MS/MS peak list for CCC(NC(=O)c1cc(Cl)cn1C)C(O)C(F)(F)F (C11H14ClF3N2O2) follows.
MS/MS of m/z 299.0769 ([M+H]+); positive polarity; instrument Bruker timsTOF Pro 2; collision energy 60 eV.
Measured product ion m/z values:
   mass/charge              I
=============================
      142.0058            100
      116.0266              5
      114.0106             81
      111.9947              7
      103.0357              8
       86.9999             99
       83.0299             16
       81.0578             20
       79.0420             33
       78.0343             69
       77.0201             10
       72.9846             10
CCS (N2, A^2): 159.9
